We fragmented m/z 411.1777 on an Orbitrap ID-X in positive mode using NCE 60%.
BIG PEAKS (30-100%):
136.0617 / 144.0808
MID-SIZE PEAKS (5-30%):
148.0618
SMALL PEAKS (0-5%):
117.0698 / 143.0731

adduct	[M+H]+
formula	C20H22N6O4
fragments	148.0618 C6H6N5+, 144.0808 C10H10N+, 136.0617 C5H6N5+
smiles	OCC1OC(n2cnc3c(NCCc4c[nH]c5ccccc45)ncnc32)C(O)C1O
name	A2AR-agonist-1
